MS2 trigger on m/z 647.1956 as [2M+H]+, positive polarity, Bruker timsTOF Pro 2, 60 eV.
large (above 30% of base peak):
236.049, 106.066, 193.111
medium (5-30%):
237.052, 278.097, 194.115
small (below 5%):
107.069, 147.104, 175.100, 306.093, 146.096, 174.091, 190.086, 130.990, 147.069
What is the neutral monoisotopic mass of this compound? 323.0940
Formula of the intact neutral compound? C14H17N3O4S
Structural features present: carboxylic acid; aniline nitrogen; sulfonamide; benzene ring; imidazole
Library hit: 2-{[4-(1H-imidazole-4-sulfonamido)phenyl]methyl}butanoic acid
Suggested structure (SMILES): c1cc(NS(=O)(=O)c2c[nH]cn2)ccc1CC(CC)C(=O)O
